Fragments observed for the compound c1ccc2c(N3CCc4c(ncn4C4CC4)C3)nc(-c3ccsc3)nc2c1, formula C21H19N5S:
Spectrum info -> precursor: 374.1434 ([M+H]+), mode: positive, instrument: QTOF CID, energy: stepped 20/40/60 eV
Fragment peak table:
mz <- c(135.0929, 211.0332, 240.0600, 374.1443)
intensity <- c(8, 68, 100, 70)
annotation <- c("C8H11N2+", "C12H7N2S+", "C13H10N3S+", "C21H20N5S+")
